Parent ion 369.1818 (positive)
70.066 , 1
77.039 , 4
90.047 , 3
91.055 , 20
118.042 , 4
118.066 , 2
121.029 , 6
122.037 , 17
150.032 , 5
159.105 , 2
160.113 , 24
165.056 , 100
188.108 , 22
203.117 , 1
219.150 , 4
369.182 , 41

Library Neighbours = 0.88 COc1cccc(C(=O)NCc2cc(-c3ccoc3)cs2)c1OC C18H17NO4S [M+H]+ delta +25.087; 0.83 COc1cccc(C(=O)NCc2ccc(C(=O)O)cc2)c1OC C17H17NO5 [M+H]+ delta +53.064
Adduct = [M+H]+
Candidate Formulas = C18H25FN2O5 (-0.6 ppm), C21H24N2O4 (+2.5 ppm), C13H25F5N2O4 (+2.9 ppm), C22H25FN2S (+6.2 ppm); 67 CHNOPSFCl formulas within 10 ppm
Formula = C21H24N2O4
Smiles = c1cc(CNC(=O)c2cccc(OC)c2OC)ccc1C(=O)N1CCCC1
Instrument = Bruker timsTOF Pro 2
Collision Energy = stepped 20/40/60 eV
Ccs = 199.4
